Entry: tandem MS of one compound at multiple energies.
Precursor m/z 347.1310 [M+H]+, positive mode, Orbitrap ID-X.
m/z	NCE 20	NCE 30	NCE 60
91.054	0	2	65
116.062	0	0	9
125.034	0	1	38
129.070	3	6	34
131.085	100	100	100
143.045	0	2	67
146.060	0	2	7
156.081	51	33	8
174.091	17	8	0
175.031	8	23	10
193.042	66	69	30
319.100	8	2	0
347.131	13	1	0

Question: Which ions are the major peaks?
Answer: 131.085 C10H11+; 129.070 C10H9+; 91.054 C7H7+
Question: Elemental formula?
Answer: C17H16F2N4O2
Question: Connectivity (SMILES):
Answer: Cn1nc(-c2nc(C3CCCc4ccccc43)no2)cc1OC(F)F
